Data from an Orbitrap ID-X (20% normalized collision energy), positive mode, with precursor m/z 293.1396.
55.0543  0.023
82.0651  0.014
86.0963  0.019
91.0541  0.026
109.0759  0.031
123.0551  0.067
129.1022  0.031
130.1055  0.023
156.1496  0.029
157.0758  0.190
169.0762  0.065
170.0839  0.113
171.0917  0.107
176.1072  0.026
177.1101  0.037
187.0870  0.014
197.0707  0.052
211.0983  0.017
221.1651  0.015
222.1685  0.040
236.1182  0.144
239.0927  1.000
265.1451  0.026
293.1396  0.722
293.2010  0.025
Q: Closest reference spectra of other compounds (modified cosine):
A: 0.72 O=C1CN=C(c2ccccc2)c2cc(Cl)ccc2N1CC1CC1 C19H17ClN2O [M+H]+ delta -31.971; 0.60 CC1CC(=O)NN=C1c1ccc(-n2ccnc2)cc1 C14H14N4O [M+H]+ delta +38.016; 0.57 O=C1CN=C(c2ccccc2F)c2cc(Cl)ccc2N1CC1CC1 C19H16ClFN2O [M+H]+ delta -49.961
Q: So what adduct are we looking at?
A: [M+H-H2O]+
Q: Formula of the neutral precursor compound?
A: C17H18N4O2
Q: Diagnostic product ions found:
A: 91.0541 = benzyl/tropylium
Q: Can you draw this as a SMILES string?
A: OC(c1ccccc1)c1cnn(Cc2nc(CC3CC3)no2)c1
